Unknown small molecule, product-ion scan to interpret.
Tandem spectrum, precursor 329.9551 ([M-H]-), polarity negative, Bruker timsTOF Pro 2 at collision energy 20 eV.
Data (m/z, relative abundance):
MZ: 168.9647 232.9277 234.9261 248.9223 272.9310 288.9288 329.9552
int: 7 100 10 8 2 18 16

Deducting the [M-H]- adduct from the precursor gives 329.9551 + 1.0073 = 330.9624 Da.
Elemental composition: C10H10BrN3O3S, -0.7 ppm, RDBE 7.
Explained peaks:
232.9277 C7H6BrO2S-, loss of C3H3N3O
168.9647 C7H6Br-, loss of C3H3N3O3S
Parts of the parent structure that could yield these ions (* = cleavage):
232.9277 *S(=O)(=O)c1ccc(Br)cc1C
168.9647 *c1ccc(Br)cc1C
Result: 4-bromo-2-methyl-N-(4-methyl-1,2,5-oxadiazol-3-yl)benzene-1-sulfonamide | C10H10BrN3O3S | c1(S(=O)(=O)Nc2nonc2C)ccc(Br)cc1C
